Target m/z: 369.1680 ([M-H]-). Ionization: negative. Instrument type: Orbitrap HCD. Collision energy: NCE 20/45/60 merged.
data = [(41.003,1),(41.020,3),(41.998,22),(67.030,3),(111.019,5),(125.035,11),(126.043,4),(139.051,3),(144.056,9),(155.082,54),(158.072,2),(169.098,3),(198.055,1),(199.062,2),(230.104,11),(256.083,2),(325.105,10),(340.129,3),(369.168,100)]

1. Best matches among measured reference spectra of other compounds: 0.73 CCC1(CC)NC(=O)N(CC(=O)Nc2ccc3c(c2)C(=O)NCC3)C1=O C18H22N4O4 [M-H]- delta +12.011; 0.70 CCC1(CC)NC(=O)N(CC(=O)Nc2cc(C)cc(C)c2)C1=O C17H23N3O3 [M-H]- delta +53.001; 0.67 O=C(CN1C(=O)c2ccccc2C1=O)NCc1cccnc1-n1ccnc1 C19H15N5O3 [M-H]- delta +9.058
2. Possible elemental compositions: C18H22N6O3 (-0.2 ppm), C26H26S (-0.7 ppm), C17H32ClFO3S (+2.2 ppm); 36 CHNOPSFCl formulas within 5 ppm
3. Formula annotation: C18H22N6O3
4. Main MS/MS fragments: 325.105 C15H13N6O3-, 230.104 C11H12N5O-, 155.082 C7H11N2O2-, 125.035 C5H5N2O2-, 41.998 CNO-
5. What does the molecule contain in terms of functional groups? amide; imide; urea; pyridine; imidazole
6. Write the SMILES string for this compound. CCC1(CC)NC(=O)N(CC(=O)NCc2ccnc(-n3ccnc3)c2)C1=O
